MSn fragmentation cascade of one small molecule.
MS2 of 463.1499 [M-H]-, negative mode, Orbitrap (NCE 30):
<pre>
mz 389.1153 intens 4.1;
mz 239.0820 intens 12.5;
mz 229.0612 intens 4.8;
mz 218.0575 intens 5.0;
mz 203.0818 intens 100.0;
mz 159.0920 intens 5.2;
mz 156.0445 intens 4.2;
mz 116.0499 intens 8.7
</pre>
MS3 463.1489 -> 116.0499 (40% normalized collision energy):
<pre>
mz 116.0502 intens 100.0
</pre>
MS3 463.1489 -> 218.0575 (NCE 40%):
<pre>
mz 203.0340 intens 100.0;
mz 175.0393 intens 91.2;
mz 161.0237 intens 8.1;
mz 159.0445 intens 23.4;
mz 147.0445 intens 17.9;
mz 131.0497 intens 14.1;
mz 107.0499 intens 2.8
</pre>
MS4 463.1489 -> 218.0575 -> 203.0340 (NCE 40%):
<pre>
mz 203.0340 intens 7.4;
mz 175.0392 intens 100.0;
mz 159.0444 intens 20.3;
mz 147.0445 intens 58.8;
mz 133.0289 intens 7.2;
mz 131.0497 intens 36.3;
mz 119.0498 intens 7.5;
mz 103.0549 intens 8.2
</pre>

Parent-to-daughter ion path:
C25H23N2O7- -(C17H17NO7)-> C8H6N-
C25H23N2O7- -(C13H13N2O3)-> C12H10O4- -(CH3)-> C11H7O4-
1. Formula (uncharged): C25H24N2O7
2. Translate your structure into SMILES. COc1cc2oc(=O)c(CC(=O)NC(Cc3c[nH]c4ccccc34)C(=O)O)c(C)c2cc1OC
